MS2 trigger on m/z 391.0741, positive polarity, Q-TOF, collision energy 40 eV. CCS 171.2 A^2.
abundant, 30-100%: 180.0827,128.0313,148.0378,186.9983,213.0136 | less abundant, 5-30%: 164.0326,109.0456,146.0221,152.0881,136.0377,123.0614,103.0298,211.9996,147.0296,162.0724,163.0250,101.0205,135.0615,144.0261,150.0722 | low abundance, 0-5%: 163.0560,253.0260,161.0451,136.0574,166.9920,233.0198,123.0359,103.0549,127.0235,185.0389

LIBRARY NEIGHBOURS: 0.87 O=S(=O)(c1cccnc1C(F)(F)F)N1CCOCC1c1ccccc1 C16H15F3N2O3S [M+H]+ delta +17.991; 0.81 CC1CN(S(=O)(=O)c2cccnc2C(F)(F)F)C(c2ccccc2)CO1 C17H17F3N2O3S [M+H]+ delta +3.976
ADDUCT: [M+H]+
CANDIDATE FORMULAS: C13H18N4O6S2 (+0.1 ppm), C16H14F4N2O3S (+1.8 ppm), C8H19ClF4N6OS2 (-4.7 ppm), C12H20ClF5O4S (-5.8 ppm), C16H11F5N2O4 (+7.5 ppm); 213 CHNOPSFCl formulas within 10 ppm
FORMULA: C16H14F4N2O3S
SMILES: O=S(=O)(c1cccnc1C(F)(F)F)N1CCOCC1c1cccc(F)c1
